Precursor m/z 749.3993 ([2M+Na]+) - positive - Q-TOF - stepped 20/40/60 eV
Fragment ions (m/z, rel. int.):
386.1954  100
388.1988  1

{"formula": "C21H25N5O", "fragments": "386.1954 C21H25N5NaO+"}
